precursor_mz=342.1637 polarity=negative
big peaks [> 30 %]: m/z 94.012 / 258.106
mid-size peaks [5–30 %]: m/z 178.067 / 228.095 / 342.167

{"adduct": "[M-H]-", "formula": "C16H23F2N3O3", "precursor_ion": "C16H22F2N3O3-", "smiles": "Cn1cc(C2CN(C(=O)C(F)(F)C3(O)CCCC3)CC2CO)cn1", "instrument": "Bruker timsTOF Pro 2", "collision_energy": "20 eV", "ccs": "179.7"}
